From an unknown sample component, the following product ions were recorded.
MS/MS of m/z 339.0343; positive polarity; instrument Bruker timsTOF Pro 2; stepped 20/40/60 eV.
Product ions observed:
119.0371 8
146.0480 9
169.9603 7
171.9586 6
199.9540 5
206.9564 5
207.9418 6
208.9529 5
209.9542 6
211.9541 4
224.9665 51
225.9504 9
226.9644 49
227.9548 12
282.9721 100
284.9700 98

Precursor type [M+H]+; M(neutral) = 339.0343 - 1.0073 = 338.0270 Da.
Elemental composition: C14H15BrN2O3, +1.2 ppm, RDBE 8.
Annotated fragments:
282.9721 C10H8BrN2O3+, loss of butene (C4H8)
224.9665 C8H6BrN2O+, loss of C6H10O2
207.9418 C8H3BrNO+, loss of C6H13NO2
206.9564 C8H4BrN2+, loss of C6H12O3
146.0480 C8H6N2O+, loss of C6H10BrO2
Confirmed: CC(C)(C)OC(=O)Cn1cnc2ccc(Br)cc2c1=O (C14H15BrN2O3).
